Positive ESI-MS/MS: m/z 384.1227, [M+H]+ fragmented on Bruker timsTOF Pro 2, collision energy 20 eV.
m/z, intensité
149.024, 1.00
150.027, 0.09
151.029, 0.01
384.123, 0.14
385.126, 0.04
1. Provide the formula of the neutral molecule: C16H21N3O6S
2. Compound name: 4-{[4-(1,3-dioxaindane-5-carbonyl)piperazin-1-yl]sulfonyl}morpholine
3. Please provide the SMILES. O1CCN(S(=O)(=O)N2CCN(C(=O)c3ccc4c(c3)OCO4)CC2)CC1
